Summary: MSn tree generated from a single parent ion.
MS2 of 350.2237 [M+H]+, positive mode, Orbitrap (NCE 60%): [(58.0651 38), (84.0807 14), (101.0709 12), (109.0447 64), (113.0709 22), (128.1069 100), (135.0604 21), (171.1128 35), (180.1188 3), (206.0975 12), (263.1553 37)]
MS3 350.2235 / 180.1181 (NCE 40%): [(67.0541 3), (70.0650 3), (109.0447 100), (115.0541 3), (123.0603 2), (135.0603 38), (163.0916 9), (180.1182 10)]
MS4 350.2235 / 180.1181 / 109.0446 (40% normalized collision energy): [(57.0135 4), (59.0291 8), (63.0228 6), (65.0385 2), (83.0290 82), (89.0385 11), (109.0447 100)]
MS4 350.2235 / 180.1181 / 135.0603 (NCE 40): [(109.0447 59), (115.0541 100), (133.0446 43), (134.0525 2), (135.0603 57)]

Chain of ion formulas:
C19H29FN3O2+, minus C8H14N2O2 gives C11H15FN+, minus C4H9N gives C7H6F+
C19H29FN3O2+, minus C8H14N2O2 gives C11H15FN+, minus C2H7N gives C9H8F+
formula	C19H28FN3O2
smiles	CC(CN1CCOCC1)NC(=O)N1CCCC1Cc1ccc(F)cc1
